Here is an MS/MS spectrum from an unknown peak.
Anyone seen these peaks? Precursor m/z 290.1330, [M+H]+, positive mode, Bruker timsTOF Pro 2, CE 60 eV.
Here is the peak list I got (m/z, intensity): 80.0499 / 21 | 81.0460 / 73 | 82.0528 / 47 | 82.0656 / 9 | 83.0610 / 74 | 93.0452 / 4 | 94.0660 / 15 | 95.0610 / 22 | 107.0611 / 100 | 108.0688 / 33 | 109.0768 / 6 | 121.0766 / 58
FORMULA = C15H19N3OS
SMILES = c1(S(=O)CCN2CC(n3cc(C)cn3)C2)ccccc1
NAME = 1-{1-[2-(benzenesulfinyl)ethyl]azetidin-3-yl}-4-methyl-1H-pyrazole
